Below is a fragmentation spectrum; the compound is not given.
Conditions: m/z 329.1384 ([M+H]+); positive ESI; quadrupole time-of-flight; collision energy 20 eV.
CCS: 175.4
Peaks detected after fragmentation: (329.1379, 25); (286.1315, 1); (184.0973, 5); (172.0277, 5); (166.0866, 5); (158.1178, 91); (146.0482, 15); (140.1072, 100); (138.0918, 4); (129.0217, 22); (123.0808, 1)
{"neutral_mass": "328.1302", "precursor_ion": "C14H22ClN4O3+", "fragments": "158.1178 C8H16NO2+; 140.1072 C8H14NO+; 129.0217 C5H6ClN2+", "formula": "C14H21ClN4O3", "rdbe": "6", "groups": "carboxylic acid, urea, piperidine, pyrazole, aryl chloride", "smiles": "OC(=O)CCC1CCCCN1C(=O)NCc1nn(C)cc1Cl", "name": "3-(1-{[(4-chloro-1-methyl-1H-pyrazol-3-yl)methyl]carbamoyl}piperidin-2-yl)propanoic acid"}
